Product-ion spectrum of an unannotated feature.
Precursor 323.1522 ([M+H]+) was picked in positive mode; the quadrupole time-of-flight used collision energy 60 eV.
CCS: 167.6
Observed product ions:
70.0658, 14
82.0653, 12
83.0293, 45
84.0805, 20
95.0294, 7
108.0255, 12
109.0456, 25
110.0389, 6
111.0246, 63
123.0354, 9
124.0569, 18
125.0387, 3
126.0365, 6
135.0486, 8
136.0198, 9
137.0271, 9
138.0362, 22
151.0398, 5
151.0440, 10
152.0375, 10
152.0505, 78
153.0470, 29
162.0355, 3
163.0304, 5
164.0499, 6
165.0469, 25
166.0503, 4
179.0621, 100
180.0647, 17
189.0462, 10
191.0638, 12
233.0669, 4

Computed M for [M+H]+: 323.1522 - 1.0073 = 322.1449
Mass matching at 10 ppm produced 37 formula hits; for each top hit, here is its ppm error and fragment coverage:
C15H19FN4O3 +2.5 ppm, 99%
C11H18N10S +3.9 ppm, 74%
C9H20FN8O2P +5.7 ppm, 80%
C20H19FN2O -10.0 ppm, 96%
Given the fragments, C15H19FN4O3 is the most plausible formula (+2.5 ppm; RDBE 8).
Interpretation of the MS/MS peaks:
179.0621 C9H8FN2O+, loss of C6H12N2O2
165.0469 C8H6FN2O+, loss of C7H14N2O2
153.0470 C7H6FN2O+, loss of C8H14N2O2
138.0362 C7H5FNO+, loss of C8H15N3O2
109.0456 C7H6F+, loss of C8H14N4O3; fluorobenzyl
84.0805 C5H10N+, loss of C10H10FN3O3
70.0658 C4H8N+, loss of C11H12FN3O3
Putative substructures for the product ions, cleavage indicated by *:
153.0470 *N(*)c1nc2cc(F)ccc2o1
138.0362 *c1nc2cc(F)ccc2o1
Best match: CN(CC(N)=O)CC1CN(c2nc3cc(F)ccc3o2)CCO1 [C15H19FN4O3]
